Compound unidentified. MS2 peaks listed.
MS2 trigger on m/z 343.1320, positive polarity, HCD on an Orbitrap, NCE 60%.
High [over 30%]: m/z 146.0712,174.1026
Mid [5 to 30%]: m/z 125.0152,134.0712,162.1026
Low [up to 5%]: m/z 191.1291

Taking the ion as [M+H]+, the neutral mass is 343.1320 - 1.0073 = 342.1247 Da.
Accurate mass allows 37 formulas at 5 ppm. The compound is C18H19ClN4O (0.0 ppm, 11 rings plus double bonds).
Fragments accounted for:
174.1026 C10H12N3+, loss of C8H8ClNO
162.1026 C9H12N3+, loss of C9H8ClNO
146.0712 C8H8N3+, loss of C10H12ClNO
134.0712 C7H8N3+, loss of C11H12ClNO
125.0152 C7H6Cl+, loss of C11H14N4O; chlorobenzyl
Putative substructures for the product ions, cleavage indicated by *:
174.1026 *CCc1nc2cccnc2n1CC
162.1026 *Cc1nc2cccnc2n1CC
146.0712 *c1nc2cccnc2n1CC
125.0152 *Cc1ccc(Cl)cc1
Annotated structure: 2-(4-CHLOROPHENYL)-N-(2-{3-ETHYL-3H-IMIDAZO[4,5-B]PYRIDIN-2-YL}ETHYL)ACETAMIDE (C18H19ClN4O), CCn1c(CCNC(=O)Cc2ccc(Cl)cc2)nc2cccnc21
